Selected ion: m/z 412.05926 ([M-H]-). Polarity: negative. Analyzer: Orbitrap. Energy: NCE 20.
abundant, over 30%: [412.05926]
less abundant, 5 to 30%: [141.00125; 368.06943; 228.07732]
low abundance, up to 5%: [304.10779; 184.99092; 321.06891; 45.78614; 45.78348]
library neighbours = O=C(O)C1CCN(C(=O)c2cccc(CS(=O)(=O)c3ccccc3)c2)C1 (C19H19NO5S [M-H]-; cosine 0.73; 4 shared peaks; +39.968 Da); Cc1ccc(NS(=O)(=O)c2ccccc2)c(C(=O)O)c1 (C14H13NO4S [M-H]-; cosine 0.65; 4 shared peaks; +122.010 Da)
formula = C19H15N3O6S
fragments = 368.06943 C18H14N3O4S-; 321.06891 C18H13N2O2S-; 228.07732 C12H10N3O2-; 184.99092 C7H5O4S-; 141.00125 C6H5O2S-
name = Alofanib
smiles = Cc1cc([N+](=O)[O-])c(NS(=O)(=O)c2cccc(C(=O)O)c2)cc1-c1cccnc1
